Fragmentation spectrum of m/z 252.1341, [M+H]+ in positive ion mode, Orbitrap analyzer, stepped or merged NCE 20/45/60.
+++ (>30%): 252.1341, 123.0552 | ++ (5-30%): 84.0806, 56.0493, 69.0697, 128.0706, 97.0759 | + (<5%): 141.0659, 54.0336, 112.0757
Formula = C12H17N3O3
Smiles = Cc1cc(C(=O)N2CCCCC2C(=O)O)n(C)n1
